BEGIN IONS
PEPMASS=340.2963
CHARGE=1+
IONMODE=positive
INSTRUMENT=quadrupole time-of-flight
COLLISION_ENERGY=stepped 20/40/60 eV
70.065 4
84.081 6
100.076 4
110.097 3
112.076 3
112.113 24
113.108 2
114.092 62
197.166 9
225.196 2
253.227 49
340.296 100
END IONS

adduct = [M+H]+
formula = C19H37N3O2
groups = secondary amine; tertiary amine; piperidine; morpholine
smiles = CC(C)C1OCCC1CNC1CCN(CCN2CCOCC2)CC1
